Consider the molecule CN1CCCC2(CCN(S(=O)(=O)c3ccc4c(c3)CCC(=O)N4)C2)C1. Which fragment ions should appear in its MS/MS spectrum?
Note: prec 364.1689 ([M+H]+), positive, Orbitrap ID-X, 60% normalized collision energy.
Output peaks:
(58.0651, 37) (C3H8N+); (82.0651, 37) (C5H8N+); (96.0807, 58) (C6H10N+)
(108.0808, 20) (C7H10N+); (110.0964, 80) (C7H12N+); (111.1042, 55) (C7H13N+)
(112.1121, 34) (C7H14N+); (118.0651, 34) (C8H8N+); (122.0965, 28) (C8H12N+)
(124.1121, 25) (C8H14N+); (146.0601, 47) (C9H8NO+); (153.1386, 25) (C9H17N2+)
(162.0550, 100); (164.0706, 43); (174.0664, 47)
(210.0222, 57) (C9H8NO3S+)
